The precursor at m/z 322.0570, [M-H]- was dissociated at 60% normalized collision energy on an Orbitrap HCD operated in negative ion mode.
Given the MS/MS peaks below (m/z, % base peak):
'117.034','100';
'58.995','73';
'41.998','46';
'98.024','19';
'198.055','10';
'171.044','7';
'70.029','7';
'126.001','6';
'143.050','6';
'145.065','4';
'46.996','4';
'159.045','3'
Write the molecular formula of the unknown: C15H17NO3S2. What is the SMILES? O=C(NCC1(O)CSCCSC1)c1cc2ccccc2o1.
